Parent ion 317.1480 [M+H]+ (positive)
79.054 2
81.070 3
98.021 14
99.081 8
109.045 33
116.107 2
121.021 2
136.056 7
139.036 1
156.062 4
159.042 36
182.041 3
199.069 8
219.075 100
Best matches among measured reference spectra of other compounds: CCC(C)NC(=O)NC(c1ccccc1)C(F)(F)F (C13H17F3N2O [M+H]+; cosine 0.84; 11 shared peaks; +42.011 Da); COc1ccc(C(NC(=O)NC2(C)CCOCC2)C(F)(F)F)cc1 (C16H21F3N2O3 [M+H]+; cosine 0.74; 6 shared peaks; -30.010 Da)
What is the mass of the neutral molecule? 316.1399
Provide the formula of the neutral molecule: C15H19F3N2O2
Putative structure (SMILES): CC1(NC(=O)NC(c2ccccc2)C(F)(F)F)CCOCC1
Instrument: Bruker timsTOF Pro 2
CE: 20/40/60 eV combined
